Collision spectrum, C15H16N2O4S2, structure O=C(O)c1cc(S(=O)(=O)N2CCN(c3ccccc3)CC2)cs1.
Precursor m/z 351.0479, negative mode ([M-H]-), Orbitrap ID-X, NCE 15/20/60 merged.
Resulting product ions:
Large [over 30%]: 307.057
Medium [5 to 30%]: 82.996,146.958,124.022,118.066,187.984,64.970,351.047
